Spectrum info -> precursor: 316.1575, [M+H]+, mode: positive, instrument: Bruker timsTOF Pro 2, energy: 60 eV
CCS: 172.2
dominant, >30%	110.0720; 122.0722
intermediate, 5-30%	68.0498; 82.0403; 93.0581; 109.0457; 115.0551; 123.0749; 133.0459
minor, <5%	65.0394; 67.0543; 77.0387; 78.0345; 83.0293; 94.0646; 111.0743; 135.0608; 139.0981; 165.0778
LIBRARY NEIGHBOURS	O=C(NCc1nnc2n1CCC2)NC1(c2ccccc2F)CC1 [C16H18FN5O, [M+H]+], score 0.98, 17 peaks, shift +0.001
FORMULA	C16H18FN5O
SMILES	O=C(NCc1nnc2n1CCC2)NC1(c2cccc(F)c2)CC1
